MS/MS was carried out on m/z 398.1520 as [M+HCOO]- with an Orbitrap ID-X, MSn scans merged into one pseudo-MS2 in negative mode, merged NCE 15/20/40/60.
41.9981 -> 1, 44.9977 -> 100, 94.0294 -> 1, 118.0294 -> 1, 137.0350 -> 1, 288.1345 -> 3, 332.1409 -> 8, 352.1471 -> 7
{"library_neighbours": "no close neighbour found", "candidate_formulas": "C15H21ClFN7 (+2.0 ppm), C13H20FN9S (-2.4 ppm), C23H19N3O (+2.8 ppm), C17H21F2N3O3 (-3.7 ppm), C9H23ClF3N7O2 (-4.5 ppm); 29 CHNOPSFCl formulas within 5 ppm", "formula": "C17H21F2N3O3", "fragments": "352.1471 C17H20F2N3O3-; 332.1409 C17H19FN3O3-", "smiles": "O=C(NC1CC1)C1CCCN(C(=O)c2cccc(OCC(F)F)n2)C1"}
